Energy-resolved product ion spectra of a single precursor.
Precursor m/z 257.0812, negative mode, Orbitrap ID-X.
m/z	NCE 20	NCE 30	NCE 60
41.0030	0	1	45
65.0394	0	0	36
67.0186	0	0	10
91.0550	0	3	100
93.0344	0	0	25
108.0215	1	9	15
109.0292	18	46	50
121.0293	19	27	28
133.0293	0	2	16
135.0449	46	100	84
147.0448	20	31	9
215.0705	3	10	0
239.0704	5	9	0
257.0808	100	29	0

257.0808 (C15H13O4-) is most intense at low collision energy but is overtaken by 91.0550 (C7H7-) at high collision energy.
ADDUCT	[M-H]-
FRAGMENTS	215.0705 C13H11O3-, 147.0448 C9H7O2-, 135.0449 C8H7O2-, 133.0293 C8H5O2-, 121.0293 C7H5O2-, 109.0292 C6H5O2-, 108.0215 C6H4O2-, 93.0344 C6H5O-
FORMULA	C15H14O4
CLASS	Phenylpropanoids and polyketides > Isoflavonoids > Isoflavans
NP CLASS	Shikimates and Phenylpropanoids / Isoflavonoids / Isoflavanones
SMILES	Oc1ccc(C2COc3cc(O)ccc3C2)c(O)c1
NAME	Demethylvestitol, (R)-
